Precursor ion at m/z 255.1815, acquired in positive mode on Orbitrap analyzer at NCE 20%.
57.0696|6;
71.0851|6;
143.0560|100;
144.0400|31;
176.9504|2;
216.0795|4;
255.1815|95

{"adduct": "[M+H]+", "formula": "C12H22N4O2", "fragments": "143.0560 C4H7N4O2+, 71.0851 C5H11+, 57.0696 C4H9+", "rdbe": "4", "groups": "amide", "smiles": "CCCCC(CC)CNC(=O)c1nn(C)c(=O)[nH]1"}
